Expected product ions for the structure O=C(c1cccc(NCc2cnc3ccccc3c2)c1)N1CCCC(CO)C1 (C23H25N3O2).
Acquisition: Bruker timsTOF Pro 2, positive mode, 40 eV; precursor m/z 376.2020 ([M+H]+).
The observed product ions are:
dominant (over 30%): 142.065	261.103 | intermediate (5 to 30%): 218.096	219.104	233.108 | minor (up to 5%): 206.097	217.089	232.100
